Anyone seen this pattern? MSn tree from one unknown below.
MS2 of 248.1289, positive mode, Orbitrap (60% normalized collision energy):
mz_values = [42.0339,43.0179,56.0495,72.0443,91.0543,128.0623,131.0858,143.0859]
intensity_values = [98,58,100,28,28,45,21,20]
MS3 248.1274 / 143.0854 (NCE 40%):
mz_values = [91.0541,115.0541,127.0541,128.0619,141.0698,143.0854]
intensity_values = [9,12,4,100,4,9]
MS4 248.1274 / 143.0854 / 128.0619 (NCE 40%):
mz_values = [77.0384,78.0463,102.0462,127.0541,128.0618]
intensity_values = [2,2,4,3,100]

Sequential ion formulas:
C14H18NO3+, minus C3H7NO3 gives C11H11+, minus CH3 gives C10H8+
- In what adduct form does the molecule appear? [M+H]+
- Deduce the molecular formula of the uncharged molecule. C14H17NO3
- 2D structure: C(C)(=O)N1CCC(C(=O)O)(c2ccccc2)CC1
